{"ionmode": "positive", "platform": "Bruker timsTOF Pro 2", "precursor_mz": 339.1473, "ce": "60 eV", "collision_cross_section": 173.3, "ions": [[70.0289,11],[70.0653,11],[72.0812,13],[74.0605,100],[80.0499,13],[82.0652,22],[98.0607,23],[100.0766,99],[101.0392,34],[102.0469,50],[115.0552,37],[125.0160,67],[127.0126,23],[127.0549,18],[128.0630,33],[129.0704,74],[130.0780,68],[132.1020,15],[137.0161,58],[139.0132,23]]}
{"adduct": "[M+H]+", "formula": "C17H23ClN2O3", "fragments": "137.0161 C8H6Cl+, 130.0780 C10H10+, 129.0704 C10H9+, 125.0160 C7H6Cl+, 115.0552 C9H7+, 102.0469 C8H6+, 100.0766 C5H10NO+, 74.0605 C3H8NO+", "diagnostic_ions": "125.0160 = chlorobenzyl; 100.0766 = methylene-morpholinium", "rdbe": "7", "smiles": "COCC1CN(C(=O)NCC2(c3ccc(Cl)cc3)CC2)CCO1"}
